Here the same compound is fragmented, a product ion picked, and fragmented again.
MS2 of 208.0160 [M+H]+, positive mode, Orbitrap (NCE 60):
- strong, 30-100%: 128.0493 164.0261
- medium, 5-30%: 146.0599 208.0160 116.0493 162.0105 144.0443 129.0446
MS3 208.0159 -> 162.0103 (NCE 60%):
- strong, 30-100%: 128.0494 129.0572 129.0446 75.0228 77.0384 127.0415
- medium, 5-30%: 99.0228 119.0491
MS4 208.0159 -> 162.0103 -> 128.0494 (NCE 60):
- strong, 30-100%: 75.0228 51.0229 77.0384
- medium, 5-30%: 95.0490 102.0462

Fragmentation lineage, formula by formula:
C10H7ClNO2+ -(CH2O2)-> C9H5ClN+
- Give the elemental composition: C10H6ClNO2
- Report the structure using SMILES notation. O=C(O)c1ccc(Cl)c2ncccc12
